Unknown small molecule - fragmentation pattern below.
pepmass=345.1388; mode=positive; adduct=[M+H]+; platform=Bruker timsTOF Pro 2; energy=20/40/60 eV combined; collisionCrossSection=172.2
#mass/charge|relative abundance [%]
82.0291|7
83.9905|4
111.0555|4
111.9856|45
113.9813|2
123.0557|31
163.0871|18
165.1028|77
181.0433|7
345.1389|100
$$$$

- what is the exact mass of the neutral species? 344.1307
- Proposed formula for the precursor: C17H21N4O2S+
- Determine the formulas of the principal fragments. 165.1028 C9H13N2O+, 123.0557 C6H7N2O+, 111.9856 C4H2NOS+
- Can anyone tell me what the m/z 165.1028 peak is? C9H13N2O+
- Assign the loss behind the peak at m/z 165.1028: C8H8N2OS
- Write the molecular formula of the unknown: C17H20N4O2S
- How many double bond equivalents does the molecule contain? 10
- Which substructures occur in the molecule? amide; aniline nitrogen; pyridine; pyrrolidine; thiazole
- Proposed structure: O=C(c1cscn1)N1CCC(Oc2cccnc2N2CCCC2)C1
